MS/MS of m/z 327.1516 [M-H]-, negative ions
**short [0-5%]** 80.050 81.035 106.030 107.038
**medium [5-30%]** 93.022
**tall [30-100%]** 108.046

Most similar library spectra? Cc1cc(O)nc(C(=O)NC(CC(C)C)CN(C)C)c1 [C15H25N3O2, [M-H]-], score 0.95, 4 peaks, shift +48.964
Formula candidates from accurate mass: C19H21FN2O2 (+0.5 ppm), C19H24N2OS (-6.3 ppm), C12H26F2N4S2 (+6.6 ppm), C9H25ClN8OS (+8.6 ppm); 40 CHNOPSFCl formulas within 10 ppm
Determine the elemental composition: C19H21FN2O2
Major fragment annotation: 108.046 C6H6NO-; 106.030 C6H4NO-; 93.022 C5H3NO-
Ring/double-bond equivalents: 10
Common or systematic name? 6-{2-[(3-fluorophenyl)methyl]-2-methylpyrrolidine-1-carbonyl}-4-methylpyridin-2-ol
Structure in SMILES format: Cc1cc(O)nc(C(=O)N2CCCC2(C)Cc2cccc(F)c2)c1
MS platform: Bruker timsTOF Pro 2
CE: 60 eV
Collision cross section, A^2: 180.7
